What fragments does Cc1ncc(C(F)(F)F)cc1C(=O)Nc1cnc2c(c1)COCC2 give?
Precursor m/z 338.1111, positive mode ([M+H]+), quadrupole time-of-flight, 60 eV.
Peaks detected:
77.0395 4
91.0426 4
92.0498 4 C6H6N+
93.0581 51
113.0202 8
120.0248 4 C7H3FN+
120.0687 12 C7H8N2+
121.0767 20
122.0608 20
133.0265 9
140.0313 41
147.0564 16
150.0804 4
151.0875 5
160.0375 100 C7H5F3N+
178.0481 5
188.0319 21 C8H5F3NO+
213.0827 7
273.0719 7
308.1015 13 C15H13F3N3O+
